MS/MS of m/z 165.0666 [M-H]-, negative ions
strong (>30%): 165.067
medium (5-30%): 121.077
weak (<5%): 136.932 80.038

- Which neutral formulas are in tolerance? C8H10N2O2 (-2.1 ppm)
- Chemical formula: C8H10N2O2
- Annotated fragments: 121.077 C7H9N2-; 80.038 C4H4N2-
- Suggested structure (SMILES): O=C(O)C1CCn2cncc2C1
- MS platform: Orbitrap ID-X
- CE: 20% (normalized)
